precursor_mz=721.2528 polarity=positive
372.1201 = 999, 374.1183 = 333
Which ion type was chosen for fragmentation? [2M+Na]+. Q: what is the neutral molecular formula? C16H20ClN5O2. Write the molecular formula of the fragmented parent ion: C32H40Cl2N10NaO4+. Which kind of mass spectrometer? Bruker timsTOF Pro 2. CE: 20 eV. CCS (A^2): 279.7.
